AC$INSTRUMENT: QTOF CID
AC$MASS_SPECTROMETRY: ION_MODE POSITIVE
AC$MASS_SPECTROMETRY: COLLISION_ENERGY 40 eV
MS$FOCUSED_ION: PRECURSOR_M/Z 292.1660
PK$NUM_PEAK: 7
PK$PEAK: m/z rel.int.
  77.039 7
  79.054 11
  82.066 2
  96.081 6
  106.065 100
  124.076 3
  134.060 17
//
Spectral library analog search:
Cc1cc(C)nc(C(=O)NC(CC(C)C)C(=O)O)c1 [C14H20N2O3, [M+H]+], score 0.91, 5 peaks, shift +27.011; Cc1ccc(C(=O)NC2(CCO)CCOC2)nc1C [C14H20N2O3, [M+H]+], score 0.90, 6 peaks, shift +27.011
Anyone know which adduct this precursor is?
[M+H]+
Which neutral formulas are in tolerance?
C15H21N3O3 (+1.5 ppm), C9H22N7O2P (+5.0 ppm), C10H21F4N3O2 (+6.0 ppm), C15H24ClF2N (+7.5 ppm), C13H20F3N3O (+9.9 ppm); 14 CHNOPSFCl formulas within 10 ppm
Formula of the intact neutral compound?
C15H21N3O3
Annotated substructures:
amide, alcohol, pyridine, piperidine
Translate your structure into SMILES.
Cc1ccc(C(=O)N2CCCC(O)(CC(N)=O)C2)nc1C
Annotated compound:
2-[1-(5,6-dimethylpyridine-2-carbonyl)-3-hydroxypiperidin-3-yl]acetamide
